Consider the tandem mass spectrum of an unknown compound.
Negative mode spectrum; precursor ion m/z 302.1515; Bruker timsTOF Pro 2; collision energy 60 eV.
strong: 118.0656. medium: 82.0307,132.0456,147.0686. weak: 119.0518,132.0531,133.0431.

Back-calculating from [M-H]-, 302.1515 + 1.0073 yields a neutral mass of 303.1588 Da.
Entry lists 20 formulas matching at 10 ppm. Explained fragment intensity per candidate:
C9H21N9OS -0.7 ppm, 100%
C16H21N3O3 +1.6 ppm, 98%
C10H22N7O2P +5.0 ppm, 100%
Candidate C16H21N3O3 preferred (+1.6 ppm, RDBE 8); candidates such as C9H21N9OS achieve the same coverage only with more heteroatom kinds.
Fragment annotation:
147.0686 C9H9NO-, loss of C7H11N2O2
132.0456 C8H6NO-, loss of C8H14N2O2
118.0656 C8H8N-, loss of C8H12N2O3
82.0307 C4H4NO-, loss of C12H16N2O2
Each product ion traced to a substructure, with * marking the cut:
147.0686 *Cc1ccc(NC(C)=O)cc1
132.0456 *c1ccc(NC(C)=O)cc1
82.0307 *C1CCC(=O)N1
Everything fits CC(=O)Nc1ccc(CCNC(=O)CC2CCC(=O)N2)cc1, a C16H21N3O3 molecule.
